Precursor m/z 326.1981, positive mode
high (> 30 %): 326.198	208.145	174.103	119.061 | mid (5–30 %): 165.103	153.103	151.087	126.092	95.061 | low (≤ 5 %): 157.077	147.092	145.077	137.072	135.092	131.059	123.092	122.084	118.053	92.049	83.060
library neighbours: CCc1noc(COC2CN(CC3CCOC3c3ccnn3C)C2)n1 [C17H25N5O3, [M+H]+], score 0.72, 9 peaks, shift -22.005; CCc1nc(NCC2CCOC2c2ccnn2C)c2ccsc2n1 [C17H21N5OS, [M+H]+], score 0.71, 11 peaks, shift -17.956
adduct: [M+H]+
formula: C18H23N5O
fragments: 208.145 C11H18N3O+; 174.103 C10H12N3+; 153.103 C8H13N2O+; 126.092 C7H12NO+; 119.061 C7H7N2+
groups: secondary amine, benzene ring, imidazole, pyrazole
smiles: Cn1nccc1C1OCCC1CNCCn1cnc2ccccc21
instrument: Bruker timsTOF Pro 2
collision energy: 20/40/60 eV combined
ccs: 172.5
